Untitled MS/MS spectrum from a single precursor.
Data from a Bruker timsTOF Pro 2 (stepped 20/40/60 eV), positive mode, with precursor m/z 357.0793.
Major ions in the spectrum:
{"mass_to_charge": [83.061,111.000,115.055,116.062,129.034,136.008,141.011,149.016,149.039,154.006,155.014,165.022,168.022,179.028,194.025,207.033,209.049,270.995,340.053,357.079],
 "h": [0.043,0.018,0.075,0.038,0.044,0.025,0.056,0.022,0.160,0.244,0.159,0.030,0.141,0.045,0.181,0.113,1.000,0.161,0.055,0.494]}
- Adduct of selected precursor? [M+H]+
- What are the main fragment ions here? 340.053 C14H15ClN3O3S+; 270.995 C10H8ClN2O3S+; 207.033 C10H8ClN2O+; 154.006 C5H4N3OS+; 141.011 C7H6ClO+; 83.061 C4H7N2+
- Which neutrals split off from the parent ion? H3N (ammonia) to 340.053
- What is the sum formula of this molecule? C14H17ClN4O3S
- SMILES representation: COc1ccc(Cl)cc1-n1cc(S(=O)(=O)N2CCC(N)C2)cn1
- Compound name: (3R)-1-{[1-(5-chloro-2-methoxyphenyl)-1H-pyrazol-4-yl]sulfonyl}pyrrolidin-3-amine
